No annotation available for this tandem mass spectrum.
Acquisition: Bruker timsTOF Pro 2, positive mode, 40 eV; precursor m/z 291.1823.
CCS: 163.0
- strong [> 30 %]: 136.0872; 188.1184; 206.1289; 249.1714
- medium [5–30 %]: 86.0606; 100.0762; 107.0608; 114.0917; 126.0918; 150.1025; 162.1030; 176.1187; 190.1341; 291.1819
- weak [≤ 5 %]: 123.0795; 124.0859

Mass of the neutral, [M+H]+ basis: 291.1823 - 1.0073 = 290.1750 Da
There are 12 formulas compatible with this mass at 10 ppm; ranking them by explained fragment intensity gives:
C15H22N4O2 +2.6 ppm, 100%
C8H19FN10O +7.9 ppm, 100%
C13H27N2O3P -3.1 ppm, 96%
C14H27ClN2O2 -3.7 ppm, 93%
C10H23ClN8 +5.5 ppm, 74%
Tie-break: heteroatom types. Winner C15H22N4O2 (+2.6 ppm, RDBE 7); runner-up C8H19FN10O needs more element kinds.
Interpreting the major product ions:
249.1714 C13H21N4O+, loss of ketene (C2H2O)
206.1289 C11H16N3O+, loss of C4H7NO
188.1184 C11H14N3+, loss of C4H9NO2
176.1187 C10H14N3+, loss of C5H9NO2
136.0872 C7H10N3+, loss of C8H13NO2
Proposed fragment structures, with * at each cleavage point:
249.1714 *N1CCOC2CCN(c3ncc(C)c(C)n3)CC21
206.1289 *OC1CCN(c2ncc(C)c(C)n2)CC1*
188.1184 *C1CCN(c2ncc(C)c(C)n2)CC1*
ID: CC(=O)N1CCOC2CCN(c3ncc(C)c(C)n3)CC21  FORMULA: C15H22N4O2
